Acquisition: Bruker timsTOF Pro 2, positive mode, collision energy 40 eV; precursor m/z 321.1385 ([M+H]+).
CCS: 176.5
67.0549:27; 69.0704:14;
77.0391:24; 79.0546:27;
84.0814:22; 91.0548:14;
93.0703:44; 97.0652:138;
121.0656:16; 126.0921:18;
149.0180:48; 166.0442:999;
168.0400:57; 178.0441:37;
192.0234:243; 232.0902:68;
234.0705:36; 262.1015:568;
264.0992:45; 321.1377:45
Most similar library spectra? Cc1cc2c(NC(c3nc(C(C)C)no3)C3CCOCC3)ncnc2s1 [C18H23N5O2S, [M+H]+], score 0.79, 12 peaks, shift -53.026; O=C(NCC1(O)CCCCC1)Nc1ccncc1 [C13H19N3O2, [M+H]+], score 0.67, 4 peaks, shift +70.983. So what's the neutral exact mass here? 320.1307. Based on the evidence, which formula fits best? C15H20N4O2S. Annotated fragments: 262.1015 C13H16N3OS+; 166.0442 C7H8N3S+; 97.0652 C6H9O+. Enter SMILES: c12scc(C)c1ncnc2NC(CC(N)=O)C1CCOCC1.
